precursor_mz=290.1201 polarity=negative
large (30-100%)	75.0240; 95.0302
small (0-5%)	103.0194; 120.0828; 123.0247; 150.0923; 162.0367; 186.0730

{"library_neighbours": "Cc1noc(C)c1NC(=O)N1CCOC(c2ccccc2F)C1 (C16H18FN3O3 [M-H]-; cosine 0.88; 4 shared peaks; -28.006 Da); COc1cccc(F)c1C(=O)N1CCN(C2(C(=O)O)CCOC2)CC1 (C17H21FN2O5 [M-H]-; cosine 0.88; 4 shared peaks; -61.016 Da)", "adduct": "[M-H]-", "formula": "C16H18FNO3", "fragments": "162.0367 C9H5FNO-; 103.0194 C7H3O-; 95.0302 C6H4F-; 75.0240 C6H3-", "smiles": "O=C(O)C1CC2CCCCC2N1C(=O)c1cccc(F)c1", "instrument": "Bruker timsTOF Pro 2", "collision_energy": "60 eV", "ccs": "168.3"}
